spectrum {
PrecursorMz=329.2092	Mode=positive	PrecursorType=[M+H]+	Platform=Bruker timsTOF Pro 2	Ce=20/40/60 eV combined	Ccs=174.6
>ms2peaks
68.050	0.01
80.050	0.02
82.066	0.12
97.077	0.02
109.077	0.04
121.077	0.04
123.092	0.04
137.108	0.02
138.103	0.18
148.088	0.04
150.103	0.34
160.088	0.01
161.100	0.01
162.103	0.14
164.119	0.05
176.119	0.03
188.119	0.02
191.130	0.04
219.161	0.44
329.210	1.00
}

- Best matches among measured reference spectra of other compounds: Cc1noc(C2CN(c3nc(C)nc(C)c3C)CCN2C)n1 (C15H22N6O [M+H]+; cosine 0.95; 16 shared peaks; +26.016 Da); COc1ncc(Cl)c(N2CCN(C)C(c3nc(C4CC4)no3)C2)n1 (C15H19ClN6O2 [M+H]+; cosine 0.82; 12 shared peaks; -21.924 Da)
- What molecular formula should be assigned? C17H24N6O
- Note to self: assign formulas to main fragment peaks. 219.161 C12H19N4+; 191.130 C10H15N4+; 164.119 C9H14N3+; 162.103 C9H12N3+; 150.103 C8H12N3+; 138.103 C7H12N3+; 121.077 C7H9N2+; 82.066 C5H8N+
- Identify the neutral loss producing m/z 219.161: C5H6N2O
- Structure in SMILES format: Cc1nc(C)c(C)c(N2CCN(C)C(c3nc(C4CC4)no3)C2)n1
